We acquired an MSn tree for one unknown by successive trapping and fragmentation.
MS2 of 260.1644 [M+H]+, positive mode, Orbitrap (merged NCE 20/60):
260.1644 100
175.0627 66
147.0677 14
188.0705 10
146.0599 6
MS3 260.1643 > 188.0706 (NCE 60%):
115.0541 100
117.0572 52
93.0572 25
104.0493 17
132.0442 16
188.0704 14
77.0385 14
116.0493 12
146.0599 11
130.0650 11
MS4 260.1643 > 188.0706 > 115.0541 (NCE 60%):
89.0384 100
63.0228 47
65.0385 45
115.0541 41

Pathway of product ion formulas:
C16H22NO2+ -(C5H12)-> C11H10NO2+
What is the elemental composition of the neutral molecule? C16H21NO2. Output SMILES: c12ccccc1c(=O)c(O)c(CCCCCCC)[nH]2. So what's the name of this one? 2-HEPTYL-3-HYDROXY-4-QUINOLONE. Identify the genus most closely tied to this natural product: Pseudomonas.
